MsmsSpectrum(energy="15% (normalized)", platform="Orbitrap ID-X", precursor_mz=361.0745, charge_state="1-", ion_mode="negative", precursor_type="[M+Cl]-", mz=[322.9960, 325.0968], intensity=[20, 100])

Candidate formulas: C14H24Cl2O4 (-0.2 ppm), C13H15F5N2O2 (-0.8 ppm), C21H14N2O2 (-1.3 ppm), C10H19FN4O5S (-2.8 ppm), C11H23N2O5PS (-4.4 ppm); 33 CHNOPSFCl formulas within 5 ppm. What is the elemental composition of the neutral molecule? C21H14N2O2. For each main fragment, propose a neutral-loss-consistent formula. 325.0968 C21H13N2O2-. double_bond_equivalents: 16. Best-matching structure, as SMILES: N#Cc1c[nH]c2ccc(-c3ccc(-c4c(O)cccc4O)cc3)cc12.
